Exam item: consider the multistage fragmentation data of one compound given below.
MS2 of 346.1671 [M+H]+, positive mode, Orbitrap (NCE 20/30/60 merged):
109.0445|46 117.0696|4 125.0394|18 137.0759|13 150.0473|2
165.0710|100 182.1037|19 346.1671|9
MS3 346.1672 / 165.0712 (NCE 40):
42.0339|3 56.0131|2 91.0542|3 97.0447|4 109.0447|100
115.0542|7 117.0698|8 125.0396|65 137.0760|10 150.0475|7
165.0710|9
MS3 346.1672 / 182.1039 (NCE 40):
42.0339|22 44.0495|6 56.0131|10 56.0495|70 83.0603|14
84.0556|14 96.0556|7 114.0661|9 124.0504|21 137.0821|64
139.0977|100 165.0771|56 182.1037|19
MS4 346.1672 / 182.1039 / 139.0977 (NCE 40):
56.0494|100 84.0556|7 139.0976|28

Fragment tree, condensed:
C17H21FN5O2+, minus C7H11N5O gives C10H10FO+
C17H21FN5O2+, minus C10H9FO gives C7H12N5O+, minus CHNO gives C6H11N4+
Chemical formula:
C17H20FN5O2
What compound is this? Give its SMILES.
Cc1nc2n(n1)CCN(C(=O)NC1CCCOc3cc(F)ccc31)C2
